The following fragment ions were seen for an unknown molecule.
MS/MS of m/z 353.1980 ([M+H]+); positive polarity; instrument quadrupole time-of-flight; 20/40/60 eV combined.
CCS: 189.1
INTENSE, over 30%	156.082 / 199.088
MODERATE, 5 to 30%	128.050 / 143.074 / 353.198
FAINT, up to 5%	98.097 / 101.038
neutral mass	352.1899
precursor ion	C20H25N4O2+
formula	C20H24N4O2
smiles	C1CCC2C(C1)NC(=O)CN2C(=O)NCCc1ccc2ccccc2n1
